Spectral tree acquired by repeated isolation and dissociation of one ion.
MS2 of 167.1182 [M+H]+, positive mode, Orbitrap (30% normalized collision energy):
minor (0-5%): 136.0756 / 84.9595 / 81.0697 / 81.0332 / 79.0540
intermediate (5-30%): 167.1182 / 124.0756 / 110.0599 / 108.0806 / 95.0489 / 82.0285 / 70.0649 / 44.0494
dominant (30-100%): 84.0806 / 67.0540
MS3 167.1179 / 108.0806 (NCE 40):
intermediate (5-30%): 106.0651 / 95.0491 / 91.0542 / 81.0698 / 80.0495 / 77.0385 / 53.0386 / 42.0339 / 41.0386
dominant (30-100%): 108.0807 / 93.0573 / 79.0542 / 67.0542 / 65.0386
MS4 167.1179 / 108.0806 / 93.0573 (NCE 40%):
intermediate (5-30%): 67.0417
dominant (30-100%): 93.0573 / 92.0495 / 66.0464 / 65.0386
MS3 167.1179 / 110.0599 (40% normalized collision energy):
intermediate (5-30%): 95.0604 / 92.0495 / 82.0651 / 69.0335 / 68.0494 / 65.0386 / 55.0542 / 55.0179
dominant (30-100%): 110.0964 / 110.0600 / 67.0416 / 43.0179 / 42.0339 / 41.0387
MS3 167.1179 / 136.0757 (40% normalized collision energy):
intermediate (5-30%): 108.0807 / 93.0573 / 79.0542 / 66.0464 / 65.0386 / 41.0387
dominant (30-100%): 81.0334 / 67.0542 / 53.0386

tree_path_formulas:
C9H15N2O+, minus C2H5NO gives C7H10N+, minus CH3 gives C6H7N+
C9H15N2O+, minus C3H7N gives C6H8NO+
C9H15N2O+, minus CH5N gives C8H10NO+
Elemental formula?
C9H14N2O
2D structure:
C1CCN(C)C1c1cc(C)no1
